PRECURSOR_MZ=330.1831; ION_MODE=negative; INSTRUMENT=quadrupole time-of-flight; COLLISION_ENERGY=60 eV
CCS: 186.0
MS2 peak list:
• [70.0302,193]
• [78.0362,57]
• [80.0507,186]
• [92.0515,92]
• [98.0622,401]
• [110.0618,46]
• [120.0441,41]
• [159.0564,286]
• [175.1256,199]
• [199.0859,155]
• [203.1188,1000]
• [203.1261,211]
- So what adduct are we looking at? [M-H]-
- Anyone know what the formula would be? C18H25N3O3
- Assigned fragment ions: 203.1188 C12H15N2O-; 159.0564 C9H7N2O-; 98.0622 C5H8NO-
- IHD? 8
- Moieties: amide, alcohol, urea, benzene ring, piperidine
- Give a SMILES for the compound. C1(O)CCCN(C(=O)Nc2cccc(C(=O)N3CCCCC3)c2)C1
- Can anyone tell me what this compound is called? 3-hydroxy-N-[3-(piperidine-1-carbonyl)phenyl]piperidine-1-carboxamide
